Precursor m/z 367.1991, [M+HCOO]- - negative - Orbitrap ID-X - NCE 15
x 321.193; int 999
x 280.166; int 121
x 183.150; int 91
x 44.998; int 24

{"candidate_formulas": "C16H26N4O3 (+1.3 ppm), C14H28F2N4S (+1.9 ppm), C15H31ClN2O3 (-4.4 ppm); 9 CHNOPSFCl formulas within 5 ppm", "formula": "C16H26N4O3", "precursor_ion": "C17H27N4O5-", "fragments": "321.193 C16H25N4O3-; 280.166 C14H22N3O3-; 183.150 C10H19N2O-", "neutral_losses": "CH2O2 (formic acid from the adduct) to 321.193", "rdbe": "6", "name": "N-(3,5-dimethyl-1,2-oxazol-4-yl)-3-[(2-methylpropanamido)methyl]piperidine-1-carboxamide", "smiles": "n1oc(C)c(NC(=O)N2CCCC(CNC(=O)C(C)C)C2)c1C"}
